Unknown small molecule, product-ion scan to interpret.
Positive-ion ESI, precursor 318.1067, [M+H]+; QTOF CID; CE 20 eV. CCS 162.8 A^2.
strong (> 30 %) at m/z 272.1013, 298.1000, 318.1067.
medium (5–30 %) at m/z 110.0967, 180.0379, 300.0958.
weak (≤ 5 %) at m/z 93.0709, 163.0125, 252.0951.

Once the [M+H]+ adduct is accounted for, M = 318.1067 - 1.0073 = 317.0994 Da.
Got 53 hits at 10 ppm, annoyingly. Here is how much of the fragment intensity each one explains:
C15H18ClF2NO2 0.0 ppm, 100%
C14H18F2NO3P +0.6 ppm, 100%
C8H20FN5O3S2 +0.8 ppm, 100%
C13H14F3N3O3 +2.2 ppm, 100%
C7H15F3N7O2P +5.5 ppm, 100%
Equal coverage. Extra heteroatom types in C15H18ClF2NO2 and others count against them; C13H14F3N3O3 stands (+2.2 ppm, RDBE 7).
Identify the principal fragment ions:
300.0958 C13H13F3N3O2+, loss of water (H2O)
298.1000 C13H14F2N3O3+, loss of hydrogen fluoride (FH)
272.1013 C12H13F3N3O+, loss of formic acid (or H2O + CO) (CH2O2)
180.0379 C5H5F3N3O+, loss of C8H10O2
110.0967 C7H12N+, loss of C6H3F3N2O3
Structural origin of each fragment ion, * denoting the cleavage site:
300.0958 *C(=O)C12CCCC1N(C(=O)c1[nH]ncc1C(F)(F)F)CC2
272.1013 *C12CCCC1N(C(=O)c1[nH]ncc1C(F)(F)F)CC2
180.0379 *N(*)C(=O)c1[nH]ncc1C(F)(F)F
110.0967 *N1CCC2(*)CCCC12
Final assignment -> rac-(3aR,6aS)-1-[4-(trifluoromethyl)-1H-pyrazole-5-carbonyl]-octahydrocyclopenta[b]pyrrole-3a-carboxylic acid, C13H14F3N3O3, O=C(c1[nH]ncc1C(F)(F)F)N1CCC2(C(=O)O)CCCC12
